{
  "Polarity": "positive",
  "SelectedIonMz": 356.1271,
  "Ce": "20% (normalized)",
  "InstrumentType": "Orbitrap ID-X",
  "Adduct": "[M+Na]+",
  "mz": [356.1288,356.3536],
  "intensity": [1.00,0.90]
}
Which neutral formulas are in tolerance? C18H20FNO4 (+0.7 ppm), C8H18F3N7O4 (+1.9 ppm), C19H21F2NS (+4.8 ppm); 24 CHNOPSFCl formulas within 5 ppm
Neutral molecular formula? C18H20FNO4
